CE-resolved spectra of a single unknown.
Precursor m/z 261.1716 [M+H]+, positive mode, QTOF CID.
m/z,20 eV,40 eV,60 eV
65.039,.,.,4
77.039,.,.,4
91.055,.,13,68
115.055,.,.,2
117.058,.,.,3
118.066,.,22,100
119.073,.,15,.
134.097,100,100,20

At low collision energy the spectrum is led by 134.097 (C9H12N+); at high energy, 118.066 (C8H8N+) takes over.
Neutral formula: C14H20N4O. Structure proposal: Cc1nnc(CN(C)Cc2ccccc2N(C)C)o1.
